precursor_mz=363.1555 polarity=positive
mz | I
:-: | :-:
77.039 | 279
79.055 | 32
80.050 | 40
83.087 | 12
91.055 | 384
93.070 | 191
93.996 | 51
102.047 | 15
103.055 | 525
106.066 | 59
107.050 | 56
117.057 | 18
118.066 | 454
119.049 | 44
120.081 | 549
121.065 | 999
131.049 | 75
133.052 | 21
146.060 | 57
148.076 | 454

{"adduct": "[M+H]+", "neutral_mass": "362.1476", "formula": "C16H24F2N2O3S", "diagnostic_ions": "91.055 = benzyl/tropylium", "smiles": "C(Cc1ccccc1OC(F)F)NS(=O)(=O)N(C)C1CCCCC1", "instrument": "Bruker timsTOF Pro 2", "collision_energy": "60 eV", "ccs": "256.9"}
